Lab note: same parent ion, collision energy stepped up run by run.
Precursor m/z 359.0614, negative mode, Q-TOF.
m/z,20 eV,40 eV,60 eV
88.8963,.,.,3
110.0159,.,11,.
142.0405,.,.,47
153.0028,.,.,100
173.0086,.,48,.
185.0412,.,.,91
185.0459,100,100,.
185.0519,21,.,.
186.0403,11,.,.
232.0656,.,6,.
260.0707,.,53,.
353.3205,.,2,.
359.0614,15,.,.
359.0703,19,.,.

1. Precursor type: [M-H]-
2. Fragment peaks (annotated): 185.0459 C9H5N4O-, 173.0086 C7H6FO2S-, 142.0405 C8H4N3-
3. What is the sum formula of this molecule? C16H13FN4O3S
4. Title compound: 2-fluoro-5-methanesulfonyl-N-[3-(4H-1,2,4-triazol-3-yl)phenyl]benzamide
5. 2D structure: CS(=O)(=O)c1ccc(F)c(C(=O)Nc2cccc(-c3nnc[nH]3)c2)c1
